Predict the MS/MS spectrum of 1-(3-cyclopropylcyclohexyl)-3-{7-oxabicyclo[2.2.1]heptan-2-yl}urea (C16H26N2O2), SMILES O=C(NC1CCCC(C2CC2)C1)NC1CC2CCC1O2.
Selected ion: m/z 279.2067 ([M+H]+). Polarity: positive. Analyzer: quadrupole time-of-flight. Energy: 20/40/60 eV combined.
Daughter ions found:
>30%: 114.0916. 5-30%: 79.0543, 279.2070, 97.0649, 96.0810, 77.0385, 81.0698. <5%: 67.0543, 72.0446.
CCS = 171.4
